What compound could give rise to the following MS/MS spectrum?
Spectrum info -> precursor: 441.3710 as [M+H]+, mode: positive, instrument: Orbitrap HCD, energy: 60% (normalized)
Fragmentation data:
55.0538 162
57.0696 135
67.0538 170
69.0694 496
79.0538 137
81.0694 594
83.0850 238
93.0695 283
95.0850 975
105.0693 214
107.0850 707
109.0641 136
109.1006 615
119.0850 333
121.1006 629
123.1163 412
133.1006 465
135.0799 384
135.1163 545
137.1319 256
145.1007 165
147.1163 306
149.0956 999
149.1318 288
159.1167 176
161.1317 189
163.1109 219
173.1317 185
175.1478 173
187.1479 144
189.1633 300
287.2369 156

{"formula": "C30H48O2", "class": "Prenol lipids", "groups": "ketone, alcohol", "smiles": "CC1CCC2(C)CCC3(C)C(=CC(=O)C4C5(C)CCC(O)C(C)(C)C5CCC43C)C2C1C", "name": "neoilexonol", "reported_from": "Ilex goshiensis, Ilex buergeri"}
